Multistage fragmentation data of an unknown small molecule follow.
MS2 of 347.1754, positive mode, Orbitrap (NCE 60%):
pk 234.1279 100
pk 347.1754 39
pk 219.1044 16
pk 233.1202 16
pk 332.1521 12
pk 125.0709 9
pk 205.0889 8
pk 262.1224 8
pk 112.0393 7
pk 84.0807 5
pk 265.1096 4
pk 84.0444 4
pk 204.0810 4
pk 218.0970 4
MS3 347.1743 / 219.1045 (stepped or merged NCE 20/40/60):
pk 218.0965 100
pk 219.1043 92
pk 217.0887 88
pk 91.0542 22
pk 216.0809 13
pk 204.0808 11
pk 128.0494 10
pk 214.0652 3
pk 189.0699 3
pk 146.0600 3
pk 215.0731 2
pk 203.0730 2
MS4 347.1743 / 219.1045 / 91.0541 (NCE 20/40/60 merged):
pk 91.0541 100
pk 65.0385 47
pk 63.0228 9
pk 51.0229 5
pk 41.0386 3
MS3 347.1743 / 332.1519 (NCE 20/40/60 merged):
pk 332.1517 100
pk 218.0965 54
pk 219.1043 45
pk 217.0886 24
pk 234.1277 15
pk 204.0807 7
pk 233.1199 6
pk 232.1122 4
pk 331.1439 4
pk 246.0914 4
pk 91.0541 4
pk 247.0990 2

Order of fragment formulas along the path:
C22H23N2O2+, minus C6H10NO2 gives C16H13N+, minus C9H6N gives C7H7+
C22H23N2O2+, minus CH3 gives C21H20N2O2+
{"adduct": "[M+H]+", "formula": "C22H22N2O2", "smiles": "CCc1ccc(-c2cc(C(=O)N3CCOCC3)c3ccccc3n2)cc1", "name": "2-(4-ethylphenyl)-4-(4-morpholinylcarbonyl)quinoline"}
